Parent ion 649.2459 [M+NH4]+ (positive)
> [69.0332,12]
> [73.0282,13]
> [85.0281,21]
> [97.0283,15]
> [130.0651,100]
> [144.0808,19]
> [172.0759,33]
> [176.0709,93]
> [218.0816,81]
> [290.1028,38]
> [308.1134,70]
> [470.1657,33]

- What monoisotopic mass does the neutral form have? 631.2112
- Composition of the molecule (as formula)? C27H37NO16
- Identify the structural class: Indolyl carboxylic acids and derivatives
- SMILES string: O=C(O)Cc1cn(C2OCC(OC3OC(CO)C(O)C(O)C3O)C(O)C2OC2OC(CO)C(O)C(O)C2O)c2ccccc12
- Which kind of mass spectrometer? Orbitrap ID-X
- Energy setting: merged NCE 15/20/60
